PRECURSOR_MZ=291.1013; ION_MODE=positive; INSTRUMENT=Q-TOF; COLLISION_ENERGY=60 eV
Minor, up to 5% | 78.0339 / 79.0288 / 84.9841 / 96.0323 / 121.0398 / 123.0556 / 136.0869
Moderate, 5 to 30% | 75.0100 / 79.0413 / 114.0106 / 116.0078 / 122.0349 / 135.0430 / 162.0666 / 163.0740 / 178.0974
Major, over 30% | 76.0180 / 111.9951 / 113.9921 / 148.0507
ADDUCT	[M+H]+
NEUTRAL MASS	290.0934
CANDIDATE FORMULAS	C11H15F5O3 (-0.4 ppm), C14H15ClN4O (+2.0 ppm), C8H17ClF2N4O3 (-5.9 ppm); 50 CHNOPSFCl formulas within 10 ppm
FORMULA	C14H15ClN4O
FRAGMENTS	178.0974 C9H12N3O+; 162.0666 C8H8N3O+; 114.0106 C5H5ClN+; 111.9951 C5H3ClN+; 76.0180 C5H2N+
GROUPS	amide, pyridine, aryl chloride
SMILES	CC(C)(C)c1ccc(NC(=O)c2cc(Cl)ccn2)nn1
